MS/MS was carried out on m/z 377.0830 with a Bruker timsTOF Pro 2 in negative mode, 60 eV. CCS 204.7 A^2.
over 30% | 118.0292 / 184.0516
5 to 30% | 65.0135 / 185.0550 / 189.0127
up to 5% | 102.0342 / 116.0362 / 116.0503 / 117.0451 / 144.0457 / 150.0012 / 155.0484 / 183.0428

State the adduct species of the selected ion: [M-H]-
State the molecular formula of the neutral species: C18H14N6O2S
Present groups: amide; methoxy; benzene ring
Proposed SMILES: COc1ccc(-c2nsc(NC(=O)c3ccccc3-n3ccnn3)n2)cc1
